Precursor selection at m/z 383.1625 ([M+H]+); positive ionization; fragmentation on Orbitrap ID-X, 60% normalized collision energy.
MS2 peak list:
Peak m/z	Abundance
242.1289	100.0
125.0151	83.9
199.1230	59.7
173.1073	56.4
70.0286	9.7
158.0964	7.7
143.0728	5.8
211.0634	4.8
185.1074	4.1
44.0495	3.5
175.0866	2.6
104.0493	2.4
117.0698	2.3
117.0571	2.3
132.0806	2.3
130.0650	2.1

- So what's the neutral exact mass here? 382.1560
- Propose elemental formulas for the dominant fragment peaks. 242.1289 C14H16N3O+; 199.1230 C13H15N2+; 125.0151 C7H6Cl+
- Determine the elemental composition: C21H23ClN4O
- Groups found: urea, benzene ring, pyrazole, aryl chloride
- Assigned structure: c1cc(Cl)ccc1CNC(=O)NCCn1nc(C)c(-c2ccccc2)c1C
